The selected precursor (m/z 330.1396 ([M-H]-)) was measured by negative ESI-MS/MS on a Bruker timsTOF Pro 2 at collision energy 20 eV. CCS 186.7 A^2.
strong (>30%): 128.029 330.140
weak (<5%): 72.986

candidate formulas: C10H20F3N5O4 (+0.4 ppm), C16H21N5OS (+0.6 ppm), C13H27F2NO2S2 (+5.3 ppm); 42 CHNOPSFCl formulas within 10 ppm
formula: C16H21N5OS
smiles: c1ccccc1C1C(NC(=O)Nc2nnc(CC)s2)CCN1C
